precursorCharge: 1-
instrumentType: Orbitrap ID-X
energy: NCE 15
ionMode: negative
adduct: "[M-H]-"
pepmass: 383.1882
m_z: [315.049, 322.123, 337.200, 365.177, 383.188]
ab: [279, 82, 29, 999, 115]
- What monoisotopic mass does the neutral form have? 384.1969
- Determine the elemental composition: C19H25BN4O4
- Major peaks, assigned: 365.177 C19H22BN4O3-
- Detected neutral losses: H2O (water) to 365.177
- What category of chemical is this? Carboxylic acids and derivatives / Amino acids, peptides, and analogues
- Library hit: Bortezomib
- 2D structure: CC(C)CC(NC(=O)C(Cc1ccccc1)NC(=O)c1cnccn1)B(O)O
